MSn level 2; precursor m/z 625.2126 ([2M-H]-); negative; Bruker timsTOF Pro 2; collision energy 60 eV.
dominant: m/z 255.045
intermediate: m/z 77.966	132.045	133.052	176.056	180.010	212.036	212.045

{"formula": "C13H19N3O4S", "fragments": "77.966 NO2S-", "smiles": "C=CCNC(=O)NCCc1ccc(OC)c(S(N)(=O)=O)c1", "name": "1-[2-(4-methoxy-3-sulfamoylphenyl)ethyl]-3-(prop-2-en-1-yl)urea"}
